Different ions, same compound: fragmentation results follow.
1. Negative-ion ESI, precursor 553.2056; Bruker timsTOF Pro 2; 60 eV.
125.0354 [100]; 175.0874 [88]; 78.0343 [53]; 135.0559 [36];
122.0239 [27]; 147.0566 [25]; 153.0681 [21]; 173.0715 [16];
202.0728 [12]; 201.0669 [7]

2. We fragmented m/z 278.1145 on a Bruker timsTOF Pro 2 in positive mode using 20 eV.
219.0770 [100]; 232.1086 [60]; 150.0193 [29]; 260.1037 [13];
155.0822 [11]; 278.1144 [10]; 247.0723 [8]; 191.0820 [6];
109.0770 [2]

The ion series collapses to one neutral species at 277.1064 from 553.2056 as [2M-H]-, 277.1072 from 278.1145 as [M+H]+.
{"formula": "C13H15N3O4", "fragments": "from the [M+H]+ precursor, 260.1037 C13H14N3O3+, 232.1086 C12H14N3O2+, 219.0770 C11H11N2O3+, 155.0822 C7H11N2O2+, 150.0193 C7H4NO3+", "smiles": "O=C(c1ccc(C(=O)O)nc1)N1CCCC1C(=O)NC"}
